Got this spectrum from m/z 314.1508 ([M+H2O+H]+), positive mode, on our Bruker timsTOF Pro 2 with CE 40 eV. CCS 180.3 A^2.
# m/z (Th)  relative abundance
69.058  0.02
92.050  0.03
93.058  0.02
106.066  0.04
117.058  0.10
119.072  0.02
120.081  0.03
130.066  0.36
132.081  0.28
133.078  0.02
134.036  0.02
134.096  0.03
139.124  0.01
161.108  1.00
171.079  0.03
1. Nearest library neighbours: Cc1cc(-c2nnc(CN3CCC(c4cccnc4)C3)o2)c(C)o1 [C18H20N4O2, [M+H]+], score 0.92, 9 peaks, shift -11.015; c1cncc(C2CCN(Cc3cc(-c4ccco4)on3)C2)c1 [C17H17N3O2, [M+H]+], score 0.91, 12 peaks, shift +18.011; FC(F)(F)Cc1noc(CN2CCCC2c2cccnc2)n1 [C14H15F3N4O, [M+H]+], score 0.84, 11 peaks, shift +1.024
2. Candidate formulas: C12H20F3N3S (-0.2 ppm), C17H17N3O2 (+3.0 ppm), C14H21N3O2S (-8.4 ppm); 22 CHNOPSFCl formulas within 10 ppm
3. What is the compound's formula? C17H17N3O2
4. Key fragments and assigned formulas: 161.108 C10H13N2+, 134.096 C9H12N+, 132.081 C9H10N+, 130.066 C9H8N+, 120.081 C8H10N+, 117.058 C8H7N+, 106.066 C7H8N+, 92.050 C6H6N+
5. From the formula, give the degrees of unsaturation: 11
6. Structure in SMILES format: c12cc(O)ccc1nc(CN1CCC(c3cccnc3)C1)o2
